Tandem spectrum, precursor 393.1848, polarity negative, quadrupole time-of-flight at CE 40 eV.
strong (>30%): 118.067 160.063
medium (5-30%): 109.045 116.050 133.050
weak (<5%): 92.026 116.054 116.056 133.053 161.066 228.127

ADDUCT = [M-H]-
CANDIDATE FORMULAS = C21H23FN6O (+0.9 ppm), C21H31FN2S2 (+2.0 ppm), C19H28FN4O2P (-3.3 ppm), C17H28F6O3 (-5.5 ppm), C18H35O5PS (-5.6 ppm); 87 CHNOPSFCl formulas within 10 ppm
FORMULA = C21H23FN6O
SMILES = c1ccc(CCNC(=O)C2CCN(c3cncc(-n4cccn4)n3)CC2)c(F)c1
